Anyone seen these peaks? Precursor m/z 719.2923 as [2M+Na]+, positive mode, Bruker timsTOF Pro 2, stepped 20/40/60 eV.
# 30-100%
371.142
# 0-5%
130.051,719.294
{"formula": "C18H24N2O3S", "precursor_ion": "C36H48N4NaO6S2+", "rdbe": "8", "smiles": "CCOc1cc(C)c(C(C)C)cc1S(=O)(=O)Nc1ncccc1C"}
